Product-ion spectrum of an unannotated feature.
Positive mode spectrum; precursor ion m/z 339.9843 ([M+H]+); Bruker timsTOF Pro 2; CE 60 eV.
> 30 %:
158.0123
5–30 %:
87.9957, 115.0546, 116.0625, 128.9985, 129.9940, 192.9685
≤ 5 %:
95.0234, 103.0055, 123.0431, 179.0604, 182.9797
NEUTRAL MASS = 338.9774
PRECURSOR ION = C13H12BrClN3O+
FRAGMENTS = 158.0123 C5H5ClN3O+, 129.9940 C4H3ClN2O+, 123.0431 C5H5N3O+, 116.0625 C9H8+, 115.0546 C9H7+, 103.0055 C3H4ClN2+, 95.0234 C4H3N2O+
FORMULA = C13H11BrClN3O
RDBE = 9
GROUPS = aniline nitrogen; benzene ring; aryl chloride; aryl bromide
SMILES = O=c1[nH]ncc(N2CCc3cc(Br)ccc3C2)c1Cl
